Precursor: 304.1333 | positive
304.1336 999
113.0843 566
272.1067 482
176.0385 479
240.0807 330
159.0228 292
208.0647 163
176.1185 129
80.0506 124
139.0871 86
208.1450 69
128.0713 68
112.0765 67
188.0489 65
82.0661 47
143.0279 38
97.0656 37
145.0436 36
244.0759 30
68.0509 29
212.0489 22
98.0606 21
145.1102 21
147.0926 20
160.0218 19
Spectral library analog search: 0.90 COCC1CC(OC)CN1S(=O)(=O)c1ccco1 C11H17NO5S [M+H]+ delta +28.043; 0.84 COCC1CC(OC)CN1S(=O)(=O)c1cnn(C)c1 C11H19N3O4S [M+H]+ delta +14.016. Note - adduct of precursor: [M+H]+. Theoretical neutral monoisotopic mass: 303.1253. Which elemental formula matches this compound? C12H21N3O4S. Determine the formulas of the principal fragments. 272.1067 C11H18N3O3S+, 240.0807 C10H14N3O2S+, 208.0647 C7H14NO4S+, 176.0385 C6H10NO3S+, 159.0228 C5H7N2O2S+, 128.0713 C6H10NO2+, 113.0843 C6H11NO+, 80.0506 C5H6N+. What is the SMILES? CCn1nccc1S(=O)(=O)N1CC(OC)CC1COC. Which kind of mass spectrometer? Bruker timsTOF Pro 2. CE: 20 eV. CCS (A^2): 165.3.
